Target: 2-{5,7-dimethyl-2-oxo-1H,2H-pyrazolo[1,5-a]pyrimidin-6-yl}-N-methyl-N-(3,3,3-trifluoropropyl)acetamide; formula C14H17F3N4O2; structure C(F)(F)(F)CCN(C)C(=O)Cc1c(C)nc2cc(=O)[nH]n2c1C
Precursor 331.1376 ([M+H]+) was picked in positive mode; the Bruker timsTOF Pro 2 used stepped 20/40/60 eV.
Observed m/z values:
92.050   2
94.065   5
107.061   2
121.076   7
122.084   6
148.087   7
149.095   10
176.083   63
204.077   12
331.138   100
